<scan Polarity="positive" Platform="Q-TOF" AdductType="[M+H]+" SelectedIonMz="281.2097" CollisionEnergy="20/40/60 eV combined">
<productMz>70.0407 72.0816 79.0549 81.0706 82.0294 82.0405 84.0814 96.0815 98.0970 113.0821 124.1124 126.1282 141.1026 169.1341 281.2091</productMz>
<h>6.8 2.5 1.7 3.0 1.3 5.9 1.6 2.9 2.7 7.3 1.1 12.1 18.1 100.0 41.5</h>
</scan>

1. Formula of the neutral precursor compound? C13H24N6O
2. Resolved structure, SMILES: CCN1CCCCC1CNC(=O)N(C)Cc1nnc[nH]1
